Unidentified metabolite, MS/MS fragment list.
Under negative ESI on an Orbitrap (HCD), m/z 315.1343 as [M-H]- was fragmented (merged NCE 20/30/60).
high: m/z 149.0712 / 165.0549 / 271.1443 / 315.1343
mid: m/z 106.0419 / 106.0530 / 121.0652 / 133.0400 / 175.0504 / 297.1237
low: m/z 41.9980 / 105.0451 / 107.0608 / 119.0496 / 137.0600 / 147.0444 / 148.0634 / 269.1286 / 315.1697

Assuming [M-H]-, subtracting the adduct gives 315.1343 + 1.0073 = 316.1416 Da for the neutral.
5 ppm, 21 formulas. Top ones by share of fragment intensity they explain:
C11H21N6O3P +1.0 ppm, 86%
C15H22F2N2OS -1.6 ppm, 84%
C17H20N2O4 -2.3 ppm, 100%
C10H17FN8O3 +2.6 ppm, 86%
Highest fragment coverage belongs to C17H20N2O4, which deviates by -2.3 ppm and has RDBE 9.
The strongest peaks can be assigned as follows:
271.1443 C16H19N2O2-, loss of carbon dioxide (CO2)
165.0549 C9H9O3-, loss of C8H10N2O
149.0712 C8H9N2O-, loss of C9H10O3
121.0652 C8H9O-, loss of C9H10N2O3
106.0530 C6H6N2-, loss of C11H13O4
Spectrum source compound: O=C(O)C1CC=C(C)CC1C(=O)Nc1ccc(NC(C)=O)cc1, C17H20N2O4.
